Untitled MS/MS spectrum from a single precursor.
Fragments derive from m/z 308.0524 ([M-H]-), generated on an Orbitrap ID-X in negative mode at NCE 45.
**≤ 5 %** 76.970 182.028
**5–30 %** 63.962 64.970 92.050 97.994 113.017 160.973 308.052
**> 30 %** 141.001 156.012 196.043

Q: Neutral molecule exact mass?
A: 309.0606
Q: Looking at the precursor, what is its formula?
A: C13H14N3O2S2-
Q: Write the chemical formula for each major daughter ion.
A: 196.043 C9H10NO2S-; 156.012 C6H6NO2S-; 141.001 C6H5O2S-; 97.994 C3H2N2S-; 64.970 HO2S-
Q: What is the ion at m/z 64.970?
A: HO2S-
Q: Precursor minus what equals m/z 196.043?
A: C4H4N2S
Q: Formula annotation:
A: C13H15N3O2S2
Q: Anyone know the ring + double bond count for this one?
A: 8
Q: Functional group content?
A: aniline nitrogen, sulfonamide, benzene ring, pyrrolidine, thiazole
Q: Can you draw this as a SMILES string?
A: O=S(=O)(NC1CCN(c2nccs2)C1)c1ccccc1
